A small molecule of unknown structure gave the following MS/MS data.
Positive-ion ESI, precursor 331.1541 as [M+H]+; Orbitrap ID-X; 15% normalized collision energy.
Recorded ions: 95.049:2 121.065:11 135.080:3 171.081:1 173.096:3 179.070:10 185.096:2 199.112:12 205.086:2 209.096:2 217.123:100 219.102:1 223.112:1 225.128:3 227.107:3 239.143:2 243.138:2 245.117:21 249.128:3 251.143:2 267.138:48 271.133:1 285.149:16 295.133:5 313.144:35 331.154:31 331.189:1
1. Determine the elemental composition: C19H22O5
2. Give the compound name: 5'-(furan-3-yl)-4a-hydroxy-4,7-dimethylspiro[5,6,7,8a-tetrahydro-1H-naphthalene-8,3'-oxolane]-2,2'-dione
3. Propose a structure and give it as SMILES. CC1=CC(=O)CC2C1(O)CCC(C)C21CC(c2ccoc2)OC1=O
4. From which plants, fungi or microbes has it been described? Croton schiedeanus
